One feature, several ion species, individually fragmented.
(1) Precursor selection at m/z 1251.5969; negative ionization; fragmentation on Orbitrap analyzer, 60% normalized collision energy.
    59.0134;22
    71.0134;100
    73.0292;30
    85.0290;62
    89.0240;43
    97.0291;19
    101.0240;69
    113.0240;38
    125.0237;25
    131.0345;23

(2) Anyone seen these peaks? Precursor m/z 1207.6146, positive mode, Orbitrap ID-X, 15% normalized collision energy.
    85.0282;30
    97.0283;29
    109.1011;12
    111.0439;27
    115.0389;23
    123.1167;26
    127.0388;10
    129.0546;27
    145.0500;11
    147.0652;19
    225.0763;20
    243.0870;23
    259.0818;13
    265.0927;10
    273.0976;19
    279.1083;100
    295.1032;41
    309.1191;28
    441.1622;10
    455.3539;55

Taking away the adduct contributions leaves 1206.5987 from 1251.5969 as [M+HCOO]-, 1206.6073 from 1207.6146 as [M+H]+.
{"formula": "C58H94O26", "fragments": "from the [M+HCOO]- precursor, 113.0240 C5H5O3-, 101.0240 C4H5O3-, 89.0240 C3H5O3-, 85.0290 C4H5O2-, 71.0134 C3H3O2-", "np_class": "Terpenoids > Triterpenoids", "name": "Jujuboside A", "smiles": "CC(C)=CC1CC(C)(O)C2C3CCC4C5(C)CCC(OC6OCC(O)C(OC7OC(COC8OC(CO)C(O)C(O)C8O)C(O)C(O)C7OC7OCC(O)C(O)C7O)C6OC6OC(C)C(O)C(O)C6O)C(C)(C)C5CCC4(C)C34COC2(C4)O1"}
